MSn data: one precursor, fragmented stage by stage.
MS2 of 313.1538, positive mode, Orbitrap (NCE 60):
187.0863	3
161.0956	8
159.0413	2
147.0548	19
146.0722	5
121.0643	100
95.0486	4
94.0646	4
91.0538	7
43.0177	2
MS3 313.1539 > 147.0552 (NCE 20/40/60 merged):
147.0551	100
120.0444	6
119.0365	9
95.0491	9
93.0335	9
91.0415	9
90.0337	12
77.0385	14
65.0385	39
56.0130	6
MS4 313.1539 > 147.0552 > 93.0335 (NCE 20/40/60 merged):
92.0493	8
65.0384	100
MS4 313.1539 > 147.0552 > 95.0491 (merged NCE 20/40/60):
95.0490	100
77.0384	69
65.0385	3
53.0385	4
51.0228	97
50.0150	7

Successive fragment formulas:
C18H21N2O3+ -(C10H14O2)-> C8H7N2O+ -(C2H2N2)-> C6H5O+
C18H21N2O3+ -(C10H14O2)-> C8H7N2O+ -(C2N2)-> C6H7O+
ADDUCT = [M+H]+
FORMULA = C18H20N2O3
SMILES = O(C)c1ccc(CC(C)(O)CNc2nc3ccccc3o2)cc1
